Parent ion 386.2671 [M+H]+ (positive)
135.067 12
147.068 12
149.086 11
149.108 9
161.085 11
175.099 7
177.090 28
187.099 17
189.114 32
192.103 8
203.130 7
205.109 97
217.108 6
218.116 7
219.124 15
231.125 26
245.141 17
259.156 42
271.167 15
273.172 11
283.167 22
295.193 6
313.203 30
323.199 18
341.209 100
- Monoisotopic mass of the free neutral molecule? 385.2590
- Neutral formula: C20H31N7O
- Determine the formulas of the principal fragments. 341.209 C18H25N6O+; 259.156 C14H19N4O+; 231.125 C12H15N4O+; 205.109 C10H13N4O+; 189.114 C10H13N4+
- Putative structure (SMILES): CN(C)CC1CC(O)CN1c1cc(N2CCC(Cc3ccn[nH]3)CC2)ncn1
- Instrument: Bruker timsTOF Pro 2
- Energy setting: 60 eV
- CCS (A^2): 205.1
